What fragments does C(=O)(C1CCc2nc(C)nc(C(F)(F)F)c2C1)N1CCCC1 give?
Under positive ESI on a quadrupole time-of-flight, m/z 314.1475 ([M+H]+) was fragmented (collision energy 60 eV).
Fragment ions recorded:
(127.0360,53), (134.0403,39), (154.0465,54), (174.0529,35), (195.0735,49), (200.0559,67), (213.0640,81), (215.0794,100).
